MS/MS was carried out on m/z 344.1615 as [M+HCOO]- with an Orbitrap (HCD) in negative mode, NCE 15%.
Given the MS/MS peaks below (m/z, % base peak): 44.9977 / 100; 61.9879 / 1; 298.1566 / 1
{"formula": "C17H21N3O2", "groups": "amide, benzene ring, pyrazole", "name": "1-(2-methylphenyl)-N-[(oxan-3-yl)methyl]-1H-pyrazole-4-carboxamide", "smiles": "Cc1ccccc1-n1cc(C(=O)NCC2CCCOC2)cn1"}
